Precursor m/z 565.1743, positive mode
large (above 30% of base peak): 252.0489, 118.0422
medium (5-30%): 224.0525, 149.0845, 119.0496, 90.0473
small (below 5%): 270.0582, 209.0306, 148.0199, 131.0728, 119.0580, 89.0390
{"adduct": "[2M+H]+", "formula": "C16H14N2OS", "fragments": "252.0489 C15H10NOS+, 119.0496 C8H7O+, 90.0473 C7H6+", "rdbe": "11", "groups": "amide; nitrile; thioether; benzene ring", "smiles": "c1(C#N)cccc(SCc2cccc(C(=O)NC)c2)c1", "instrument": "Bruker timsTOF Pro 2", "collision_energy": "60 eV", "ccs": "216.6"}
